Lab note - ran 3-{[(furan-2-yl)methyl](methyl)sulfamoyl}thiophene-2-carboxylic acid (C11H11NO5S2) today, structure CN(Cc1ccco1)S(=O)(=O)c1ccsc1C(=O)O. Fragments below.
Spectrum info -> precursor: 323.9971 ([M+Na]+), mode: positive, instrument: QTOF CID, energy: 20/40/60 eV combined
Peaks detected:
strong (>30%): 81.034 323.999
medium (5-30%): 134.056 134.061 212.933
weak (<5%): 167.059 269.981
